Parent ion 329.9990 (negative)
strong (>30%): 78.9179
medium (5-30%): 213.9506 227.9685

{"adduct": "[M-H]-", "neutral_mass": "331.0055", "formula": "C12H14BrNO5", "precursor_ion": "C12H13BrNO5-", "smiles": "COc1cc(Br)ccc1C(=O)NCC(OC)C(=O)O", "name": "3-[(4-bromo-2-methoxyphenyl)formamido]-2-methoxypropanoic acid", "instrument": "Bruker timsTOF Pro 2", "collision_energy": "40 eV", "ccs": "167.8"}
